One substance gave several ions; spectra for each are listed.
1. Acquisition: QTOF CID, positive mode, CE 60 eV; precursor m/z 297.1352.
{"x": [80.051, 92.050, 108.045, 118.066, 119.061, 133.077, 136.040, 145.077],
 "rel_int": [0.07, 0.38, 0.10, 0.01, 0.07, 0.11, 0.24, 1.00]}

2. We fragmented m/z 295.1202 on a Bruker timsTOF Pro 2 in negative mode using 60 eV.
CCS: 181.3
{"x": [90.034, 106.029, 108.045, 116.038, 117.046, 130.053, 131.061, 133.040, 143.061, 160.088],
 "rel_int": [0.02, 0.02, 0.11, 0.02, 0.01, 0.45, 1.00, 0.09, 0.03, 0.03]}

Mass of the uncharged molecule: 296.1279 from 297.1352 as [M+H]+; 296.1275 from 295.1202 as [M-H]-.
1. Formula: C16H16N4O2
2. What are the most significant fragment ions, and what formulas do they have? from the [M-H]- precursor, 143.061 C9H7N2-, 133.040 C7H5N2O-, 131.061 C8H7N2-, 130.053 C8H6N2-, 108.045 C6H6NO-
3. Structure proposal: Cc1ccc(C(=O)NCCc2nc3ccccc3[nH]2)c(=O)[nH]1
4. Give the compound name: N-[2-(1H-1,3-benzodiazol-2-yl)ethyl]-6-methyl-2-oxo-1,2-dihydropyridine-3-carboxamide
